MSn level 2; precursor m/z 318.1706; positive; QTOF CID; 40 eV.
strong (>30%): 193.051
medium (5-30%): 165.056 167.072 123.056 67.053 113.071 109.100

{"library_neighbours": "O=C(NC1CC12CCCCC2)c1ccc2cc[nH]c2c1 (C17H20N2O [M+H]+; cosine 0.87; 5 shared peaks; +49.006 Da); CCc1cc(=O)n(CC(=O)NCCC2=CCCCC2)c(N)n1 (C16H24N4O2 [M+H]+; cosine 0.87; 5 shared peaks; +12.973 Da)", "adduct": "[M+H-CH3OH]+", "neutral_mass": "349.1889", "candidate_formulas": "C12H27N7O3S (-0.2 ppm), C15H23F4N5 (+1.7 ppm), C19H27NO5 (+1.8 ppm), C14H28ClF4N3 (-3.6 ppm), C20H28FNOS (+5.7 ppm); 29 CHNOPSFCl formulas within 10 ppm", "formula": "C19H27NO5", "fragments": "193.051 C10H9O4+; 167.072 C9H11O3+; 165.056 C9H9O3+; 109.100 C8H13+; 67.053 C5H7+", "groups": "amide, methoxy, benzene ring", "smiles": "COc1cc(C(=O)NCC2(OC)CCC(C)CC2)cc2c1OCCO2"}
